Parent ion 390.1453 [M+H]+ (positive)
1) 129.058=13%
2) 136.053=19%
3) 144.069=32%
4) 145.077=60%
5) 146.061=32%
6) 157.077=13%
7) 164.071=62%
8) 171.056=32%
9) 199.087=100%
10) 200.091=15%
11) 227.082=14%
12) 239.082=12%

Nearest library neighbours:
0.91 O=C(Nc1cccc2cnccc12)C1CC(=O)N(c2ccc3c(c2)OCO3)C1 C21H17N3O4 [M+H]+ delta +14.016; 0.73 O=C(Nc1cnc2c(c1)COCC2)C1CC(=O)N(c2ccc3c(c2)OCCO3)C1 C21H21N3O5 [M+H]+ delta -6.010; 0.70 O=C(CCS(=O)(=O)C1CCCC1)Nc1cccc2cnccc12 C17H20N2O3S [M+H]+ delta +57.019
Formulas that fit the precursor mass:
C22H25ClFNS (0.0 ppm), C22H19N3O4 (+1.2 ppm), C13H28ClN3O6S (-1.8 ppm), C12H20ClF4N7O (+6.7 ppm), C16H24ClN3O6 (+6.8 ppm); 120 CHNOPSFCl formulas within 10 ppm
Top-ranked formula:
C22H19N3O4
Precursor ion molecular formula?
C22H20N3O4+
Annotate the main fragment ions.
227.082 C13H11N2O2+, 199.087 C12H11N2O+, 171.056 C10H7N2O+, 164.071 C9H10NO2+, 157.077 C10H9N2+, 146.061 C9H8NO+, 145.077 C9H9N2+, 144.069 C9H8N2+
DBE:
15
Anyone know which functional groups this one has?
amide, lactam, benzene ring, pyridine
SMILES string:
N(C(=O)C1CC(=O)N(c2ccc3c(c2)OCCO3)C1)c1cccc2ncccc12
Best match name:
1-(2,3-dihydro-1,4-benzodioxin-6-yl)-5-oxo-N-(quinolin-5-yl)pyrrolidine-3-carboxamide
Instrument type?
Bruker timsTOF Pro 2
Energy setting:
60 eV
CCS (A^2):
194.4
